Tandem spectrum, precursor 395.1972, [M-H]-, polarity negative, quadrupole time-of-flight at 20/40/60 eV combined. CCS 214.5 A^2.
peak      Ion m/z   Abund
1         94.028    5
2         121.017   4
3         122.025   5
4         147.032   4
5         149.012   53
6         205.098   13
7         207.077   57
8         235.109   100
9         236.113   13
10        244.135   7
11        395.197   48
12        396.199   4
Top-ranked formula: C23H28N2O4. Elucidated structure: CCN(CC(=O)Nc1ccc2c(c1)OCCO2)C(=O)CCc1ccc(C)cc1C.
